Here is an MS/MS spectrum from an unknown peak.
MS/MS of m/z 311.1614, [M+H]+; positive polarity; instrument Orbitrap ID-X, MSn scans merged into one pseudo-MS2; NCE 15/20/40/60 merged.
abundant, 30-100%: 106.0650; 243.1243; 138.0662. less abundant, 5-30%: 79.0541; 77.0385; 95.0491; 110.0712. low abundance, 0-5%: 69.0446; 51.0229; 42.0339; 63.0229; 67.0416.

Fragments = 243.1243 C13H15N4O+; 138.0662 C6H8N3O+; 110.0712 C5H8N3+; 106.0650 C7H8N+; 79.0541 C6H7+; 77.0385 C6H5+; 69.0446 C3H5N2+
Formula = C16H18N6O
Rdbe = 11
Groups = urea, benzene ring, imidazole, pyrazole
Smiles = Cc1cc(NC(=O)Nc2ccc(Cn3ccnc3)cc2)nn1C
